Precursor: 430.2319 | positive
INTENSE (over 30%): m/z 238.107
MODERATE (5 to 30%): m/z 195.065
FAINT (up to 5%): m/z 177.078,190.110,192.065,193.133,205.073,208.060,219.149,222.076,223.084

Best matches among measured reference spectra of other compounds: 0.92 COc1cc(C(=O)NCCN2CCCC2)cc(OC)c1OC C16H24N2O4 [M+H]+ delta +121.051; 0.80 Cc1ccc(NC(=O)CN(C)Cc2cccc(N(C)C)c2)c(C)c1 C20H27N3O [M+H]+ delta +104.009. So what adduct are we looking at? [M+H]+. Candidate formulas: C18H31F4N3O4 (-1.0 ppm), C17H32N7O4P (-1.7 ppm), C19H41ClNO3PS (+3.0 ppm), C23H31N3O5 (-4.1 ppm), C22H37FNO2PS (-4.8 ppm); 43 CHNOPSFCl formulas within 5 ppm. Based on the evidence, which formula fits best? C23H31N3O5. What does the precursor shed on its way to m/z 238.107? C11H16N2O. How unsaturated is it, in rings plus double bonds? 10. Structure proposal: C(CNC(=O)c1cc(OC)c(OC)c(OC)c1)N1CCN(c2ccccc2OC)CC1. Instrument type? Orbitrap ID-X. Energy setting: NCE 45.
